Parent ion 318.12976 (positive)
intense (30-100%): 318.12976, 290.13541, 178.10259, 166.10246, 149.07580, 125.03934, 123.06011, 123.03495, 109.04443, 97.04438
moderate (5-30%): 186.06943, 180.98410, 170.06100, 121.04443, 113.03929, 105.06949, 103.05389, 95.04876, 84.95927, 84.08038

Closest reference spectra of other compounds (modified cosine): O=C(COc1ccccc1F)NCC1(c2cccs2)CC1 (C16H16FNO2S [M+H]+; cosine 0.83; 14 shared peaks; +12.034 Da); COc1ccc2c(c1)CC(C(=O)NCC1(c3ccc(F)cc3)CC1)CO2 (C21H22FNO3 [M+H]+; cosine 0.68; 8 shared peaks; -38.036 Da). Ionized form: [M+H]+. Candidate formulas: C8H15F4N7O2 (+0.5 ppm), C18H17F2NO2 (-0.8 ppm), C10H19ClF3N5O (-1.7 ppm), C14H24NO3PS (+3.3 ppm), C12H23Cl2F2N3 (-3.9 ppm); 25 CHNOPSFCl formulas within 5 ppm. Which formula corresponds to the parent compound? C18H17F2NO2. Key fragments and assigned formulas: 290.13541 C17H18F2NO+; 178.10259 C11H13FN+; 166.10246 C10H13FN+; 149.07580 C10H10F+; 125.03934 C7H6FO+; 123.06011 C8H8F+; 109.04443 C7H6F+; 97.04438 C6H6F+. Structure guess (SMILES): O=C(COc1ccc(F)cc1)NCC1(c2ccc(F)cc2)CC1. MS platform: Orbitrap ID-X. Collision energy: stepped or merged NCE 20/30/60.
